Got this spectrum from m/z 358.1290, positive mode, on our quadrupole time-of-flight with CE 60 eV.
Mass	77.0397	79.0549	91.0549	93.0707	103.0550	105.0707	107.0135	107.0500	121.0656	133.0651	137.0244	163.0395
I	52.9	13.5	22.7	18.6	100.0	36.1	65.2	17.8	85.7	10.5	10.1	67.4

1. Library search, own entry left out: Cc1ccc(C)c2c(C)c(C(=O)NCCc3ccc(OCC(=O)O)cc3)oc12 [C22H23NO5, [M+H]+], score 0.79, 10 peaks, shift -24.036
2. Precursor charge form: [M+H]+
3. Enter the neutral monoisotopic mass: 357.1212
4. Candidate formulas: C19H19NO6 (+1.4 ppm), C11H22Cl2FN7O (-8.3 ppm), C14H17F2N5O4 (-8.8 ppm); 74 CHNOPSFCl formulas within 10 ppm
5. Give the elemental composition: C19H19NO6
6. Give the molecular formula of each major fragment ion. 163.0395 C9H7O3+; 121.0656 C8H9O+; 107.0135 C6H3O2+; 103.0550 C8H7+; 77.0397 C6H5+
7. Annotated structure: O=C(O)COc1ccc(CCNC(=O)c2cccc3c2OCCO3)cc1
